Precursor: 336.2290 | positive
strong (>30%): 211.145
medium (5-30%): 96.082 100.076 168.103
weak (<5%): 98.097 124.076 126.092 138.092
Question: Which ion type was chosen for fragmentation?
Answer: [M+H]+
Question: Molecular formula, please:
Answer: C18H29N3O3
Question: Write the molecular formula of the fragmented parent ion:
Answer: C18H30N3O3+
Question: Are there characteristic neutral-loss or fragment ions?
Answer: 100.076 = methylene-morpholinium
Question: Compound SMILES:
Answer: CC(C)(C)c1cnc(CN2CCCC(C(=O)N3CCOCC3)C2)o1
Question: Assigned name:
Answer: 4-{1-[(5-tert-butyl-1,3-oxazol-2-yl)methyl]piperidine-3-carbonyl}morpholine
Question: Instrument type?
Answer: Bruker timsTOF Pro 2
Question: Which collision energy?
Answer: 40 eV
Question: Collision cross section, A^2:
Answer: 186.8
